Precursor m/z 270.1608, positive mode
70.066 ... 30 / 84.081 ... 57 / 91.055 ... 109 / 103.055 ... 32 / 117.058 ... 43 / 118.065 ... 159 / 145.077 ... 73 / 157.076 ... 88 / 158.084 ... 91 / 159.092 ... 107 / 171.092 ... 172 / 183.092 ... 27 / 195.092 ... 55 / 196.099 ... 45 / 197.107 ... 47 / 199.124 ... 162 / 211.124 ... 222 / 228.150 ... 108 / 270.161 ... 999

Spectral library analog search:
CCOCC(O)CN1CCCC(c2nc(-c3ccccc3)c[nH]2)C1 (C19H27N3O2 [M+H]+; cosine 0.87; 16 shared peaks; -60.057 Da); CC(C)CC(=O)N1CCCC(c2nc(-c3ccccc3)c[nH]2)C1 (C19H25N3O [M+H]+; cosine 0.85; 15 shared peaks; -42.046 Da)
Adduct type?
[M+H]+
Monoisotopic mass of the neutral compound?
269.1528
Formula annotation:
C16H19N3O
Formula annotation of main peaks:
211.124 C14H15N2+, 199.124 C13H15N2+, 171.092 C11H11N2+
Annotation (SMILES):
CC(=O)N1CCCC(c2nc(-c3ccccc3)c[nH]2)C1
Instrument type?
Bruker timsTOF Pro 2
Which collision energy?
stepped 20/40/60 eV
Collision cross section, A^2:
163.5
